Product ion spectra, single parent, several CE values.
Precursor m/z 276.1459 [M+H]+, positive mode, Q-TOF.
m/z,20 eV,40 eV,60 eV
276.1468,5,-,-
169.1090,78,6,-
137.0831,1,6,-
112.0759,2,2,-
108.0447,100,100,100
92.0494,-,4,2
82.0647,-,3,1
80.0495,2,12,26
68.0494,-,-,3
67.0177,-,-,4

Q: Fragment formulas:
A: 169.1090 C7H13N4O+, 108.0447 C6H6NO+, 80.0495 C5H6N+
Q: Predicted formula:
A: C13H17N5O2
Q: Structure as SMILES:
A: COC1CN(C(=O)c2cc[nH]c2C)CC1c1c[nH]nn1
